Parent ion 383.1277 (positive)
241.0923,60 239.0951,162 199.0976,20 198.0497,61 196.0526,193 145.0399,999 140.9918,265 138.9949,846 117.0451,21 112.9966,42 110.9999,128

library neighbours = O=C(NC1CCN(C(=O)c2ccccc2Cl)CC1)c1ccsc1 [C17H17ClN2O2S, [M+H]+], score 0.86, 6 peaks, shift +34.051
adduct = [M+H]+
neutral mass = 382.1197
formula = C20H19ClN4O2
precursor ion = C20H20ClN4O2+
smiles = O=C(c1cccc(Cl)c1)N1CCCN(C(=O)c2n[nH]c3ccccc23)CC1
instrument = Bruker timsTOF Pro 2
collision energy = 40 eV
ccs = 189.7
